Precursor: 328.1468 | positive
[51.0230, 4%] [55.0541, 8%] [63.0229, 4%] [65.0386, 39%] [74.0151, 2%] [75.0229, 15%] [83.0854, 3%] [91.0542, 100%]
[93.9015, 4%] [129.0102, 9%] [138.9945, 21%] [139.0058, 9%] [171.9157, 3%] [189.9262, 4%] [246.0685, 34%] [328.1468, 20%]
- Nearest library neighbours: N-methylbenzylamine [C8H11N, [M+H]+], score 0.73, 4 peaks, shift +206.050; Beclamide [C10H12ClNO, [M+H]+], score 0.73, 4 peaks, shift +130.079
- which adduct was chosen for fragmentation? [M+H]+
- Neutral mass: 327.1390
- Which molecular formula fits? C20H22ClNO
- Which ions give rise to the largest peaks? 246.0685 C14H13ClNO+; 138.9945 C7H4ClO+; 91.0542 C7H7+; 75.0229 C6H3+; 55.0541 C4H7+
- Rings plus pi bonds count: 10
- Identify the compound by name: FPS-ZM1
- SMILES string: C(=O)(c1ccc(Cl)cc1)N(Cc1ccccc1)C1CCCCC1
- Instrument: Orbitrap ID-X, MSn scans merged into one pseudo-MS2
- CE: merged NCE 20/30/40/60
